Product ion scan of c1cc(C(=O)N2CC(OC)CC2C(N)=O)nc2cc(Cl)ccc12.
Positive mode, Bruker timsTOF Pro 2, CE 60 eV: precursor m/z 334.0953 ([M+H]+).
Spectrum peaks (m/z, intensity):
126.0340: 7% [C9H4N+], 127.0419: 12% [C9H5N+], 134.9997: 2%, 154.0403: 2%, 162.0109: 100% [C9H5ClN+]
